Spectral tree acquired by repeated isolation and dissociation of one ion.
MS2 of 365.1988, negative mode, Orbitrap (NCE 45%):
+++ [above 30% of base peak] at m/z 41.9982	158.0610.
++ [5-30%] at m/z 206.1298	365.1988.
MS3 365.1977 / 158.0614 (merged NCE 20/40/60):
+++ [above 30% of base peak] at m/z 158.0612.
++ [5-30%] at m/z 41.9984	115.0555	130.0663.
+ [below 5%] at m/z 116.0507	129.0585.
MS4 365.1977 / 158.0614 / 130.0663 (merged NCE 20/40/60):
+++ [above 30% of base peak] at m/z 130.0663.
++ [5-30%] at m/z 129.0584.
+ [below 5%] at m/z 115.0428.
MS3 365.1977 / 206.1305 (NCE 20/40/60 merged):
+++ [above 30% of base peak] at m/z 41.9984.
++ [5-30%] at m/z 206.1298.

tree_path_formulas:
C21H25N4O2-, minus C11H17N3O gives C10H8NO-, minus CO gives C9H8N-
C21H25N4O2-, minus C10H9NO gives C11H16N3O-
1. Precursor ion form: [M-H]-
2. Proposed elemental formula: C21H26N4O2
3. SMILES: Cn1cc(C(=O)NCCC2C(=O)Nc3ccccc32)c(C2CCCCC2)n1
